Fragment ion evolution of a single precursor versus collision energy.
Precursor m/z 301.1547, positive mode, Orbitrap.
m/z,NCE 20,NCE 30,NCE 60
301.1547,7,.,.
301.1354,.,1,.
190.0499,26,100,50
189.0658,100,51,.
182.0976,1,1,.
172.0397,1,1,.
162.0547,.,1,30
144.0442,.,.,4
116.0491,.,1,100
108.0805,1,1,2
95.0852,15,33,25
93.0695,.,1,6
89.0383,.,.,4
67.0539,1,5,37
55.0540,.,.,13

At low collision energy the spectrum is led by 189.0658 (C10H9N2O2+); at high energy, 116.0491 (C8H6N+) takes over.
{"adduct": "[M+H]+", "fragments": "190.0499 C10H8NO3+; 189.0658 C10H9N2O2+; 162.0547 C9H8NO2+; 116.0491 C8H6N+; 95.0852 C7H11+; 67.0539 C5H7+; 55.0540 C4H7+", "formula": "C17H20N2O3", "smiles": "O=C(NC1CCC(CO)CC1)c1coc(-c2ccccc2)n1"}
